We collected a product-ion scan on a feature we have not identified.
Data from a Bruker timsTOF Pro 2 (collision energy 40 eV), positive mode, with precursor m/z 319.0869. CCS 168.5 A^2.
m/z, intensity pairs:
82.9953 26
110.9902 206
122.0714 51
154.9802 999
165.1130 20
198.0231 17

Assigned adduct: [M+H]+. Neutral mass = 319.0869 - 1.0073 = 318.0796 Da.
Taking C14H14N4O3S from the 75 candidates at 10 ppm (+3.0 ppm error, RDBE 10).
Breaking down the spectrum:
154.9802 C6H3O3S+, loss of C8H12N4
122.0714 C6H8N3+, loss of C8H7NO3S
110.9902 C5H3OS+, loss of C9H12N4O2
Substructures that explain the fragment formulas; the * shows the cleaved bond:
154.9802 *C(=O)c1ccc(C(=O)O)s1
So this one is 5-[4-(pyrimidin-2-yl)piperazine-1-carbonyl]thiophene-2-carboxylic acid, C14H14N4O3S, with SMILES O=C(O)c1ccc(C(=O)N2CCN(c3ncccn3)CC2)s1.
